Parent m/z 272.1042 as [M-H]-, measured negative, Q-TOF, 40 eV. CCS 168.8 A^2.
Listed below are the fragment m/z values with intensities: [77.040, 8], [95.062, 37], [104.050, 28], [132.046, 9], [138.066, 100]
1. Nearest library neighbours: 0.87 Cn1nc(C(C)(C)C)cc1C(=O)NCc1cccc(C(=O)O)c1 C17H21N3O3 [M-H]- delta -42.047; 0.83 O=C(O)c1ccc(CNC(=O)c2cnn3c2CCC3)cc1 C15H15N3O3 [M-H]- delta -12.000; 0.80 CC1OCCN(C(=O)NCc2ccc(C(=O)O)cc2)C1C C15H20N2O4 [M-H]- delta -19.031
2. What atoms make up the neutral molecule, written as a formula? C14H15N3O3
3. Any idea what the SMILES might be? Cc1cnn(CC(=O)NCc2ccc(C(=O)O)cc2)c1
